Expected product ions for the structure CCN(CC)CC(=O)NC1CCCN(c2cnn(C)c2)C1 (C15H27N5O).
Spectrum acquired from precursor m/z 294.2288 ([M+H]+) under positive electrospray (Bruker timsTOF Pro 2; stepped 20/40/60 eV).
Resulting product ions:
86.0969   100
294.2291   78
164.1185   36
108.0560   13
136.0875   6
221.1403   3
181.1450   3
95.0608   3
CCS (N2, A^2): 174.3
